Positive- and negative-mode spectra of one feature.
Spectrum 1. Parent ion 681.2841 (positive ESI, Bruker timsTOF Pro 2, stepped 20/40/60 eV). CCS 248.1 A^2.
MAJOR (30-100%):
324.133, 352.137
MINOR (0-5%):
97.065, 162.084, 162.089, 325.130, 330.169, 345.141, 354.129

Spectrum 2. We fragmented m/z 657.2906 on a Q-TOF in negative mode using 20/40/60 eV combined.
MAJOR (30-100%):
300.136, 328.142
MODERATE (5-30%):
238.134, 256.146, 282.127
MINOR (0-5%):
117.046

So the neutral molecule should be 329.1474 from 681.2841 as [2M+Na]+, 329.1489 from 657.2906 as [2M-H]-.
{"formula": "C16H19N5O3", "fragments": "from the [2M-H]- precursor, 328.142 C16H18N5O3-", "smiles": "O=C(O)CCC1CCCCN1C(=O)c1cccc(-n2cnnn2)c1"}
